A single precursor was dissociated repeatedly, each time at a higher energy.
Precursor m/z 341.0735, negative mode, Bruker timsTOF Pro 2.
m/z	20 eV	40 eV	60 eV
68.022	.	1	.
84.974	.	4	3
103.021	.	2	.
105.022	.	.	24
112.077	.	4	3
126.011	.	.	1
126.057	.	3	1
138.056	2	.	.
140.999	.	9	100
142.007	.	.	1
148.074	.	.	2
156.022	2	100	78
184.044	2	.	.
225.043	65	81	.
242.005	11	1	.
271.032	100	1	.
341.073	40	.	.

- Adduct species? [M-H]-
- Assigned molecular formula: C15H19ClN2O3S
- Translate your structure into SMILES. CCCC(=O)N1CSCC1C(=O)Nc1cc(OC)ccc1Cl
